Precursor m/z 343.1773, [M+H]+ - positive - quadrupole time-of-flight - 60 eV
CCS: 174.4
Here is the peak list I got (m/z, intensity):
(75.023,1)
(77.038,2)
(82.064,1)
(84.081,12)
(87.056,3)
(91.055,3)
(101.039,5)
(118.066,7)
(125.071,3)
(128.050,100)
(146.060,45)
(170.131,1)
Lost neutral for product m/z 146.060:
C9H15N3O2
Write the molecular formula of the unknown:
C18H22N4O3
What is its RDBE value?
10
Known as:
4-[4-(2-oxoimidazolidin-1-yl)piperidine-1-carbonyl]-1,2,3,4-tetrahydroquinolin-2-one
Proposed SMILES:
O=C1CC(C(=O)N2CCC(N3CCNC3=O)CC2)c2ccccc2N1
